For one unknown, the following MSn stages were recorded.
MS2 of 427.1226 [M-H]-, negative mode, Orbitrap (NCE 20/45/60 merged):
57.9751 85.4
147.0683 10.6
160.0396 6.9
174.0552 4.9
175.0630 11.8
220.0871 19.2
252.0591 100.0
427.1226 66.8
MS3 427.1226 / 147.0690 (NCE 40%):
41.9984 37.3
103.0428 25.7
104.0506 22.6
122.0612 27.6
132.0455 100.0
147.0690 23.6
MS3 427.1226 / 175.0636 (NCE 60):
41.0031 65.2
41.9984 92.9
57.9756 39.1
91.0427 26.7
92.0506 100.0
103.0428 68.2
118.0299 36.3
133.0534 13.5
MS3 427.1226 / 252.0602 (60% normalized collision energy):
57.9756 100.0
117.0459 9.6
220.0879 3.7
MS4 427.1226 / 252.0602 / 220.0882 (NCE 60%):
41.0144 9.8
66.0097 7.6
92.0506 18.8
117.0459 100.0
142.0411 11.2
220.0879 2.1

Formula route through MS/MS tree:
C24H19N4O2S-, minus C15H10N3OS gives C9H9NO-
C24H19N4O2S-, minus C10H9NO2 gives C14H10N3S-, minus S gives C14H10N3-
1. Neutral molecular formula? C24H20N4O2S
2. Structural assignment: CC(=O)Nc1ccc(C(=O)CSc2nnc(-c3ccccc3)n2-c2ccccc2)cc1
